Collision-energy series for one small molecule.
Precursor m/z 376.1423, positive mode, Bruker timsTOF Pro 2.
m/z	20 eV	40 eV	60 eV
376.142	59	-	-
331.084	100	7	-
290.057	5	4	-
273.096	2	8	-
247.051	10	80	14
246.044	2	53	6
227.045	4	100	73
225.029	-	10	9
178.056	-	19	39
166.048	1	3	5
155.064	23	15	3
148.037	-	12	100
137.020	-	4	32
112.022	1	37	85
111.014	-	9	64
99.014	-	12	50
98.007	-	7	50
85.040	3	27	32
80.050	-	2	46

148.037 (C6H5F3N+) becomes the base peak at high energy, while 331.084 (C13H14F3N4OS+) holds that role at low energy.
adduct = [M+H]+
formula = C15H20F3N5OS
smiles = Cc1noc(C2(C(F)(F)F)CCN(Cc3ncc(CN(C)C)s3)C2)n1
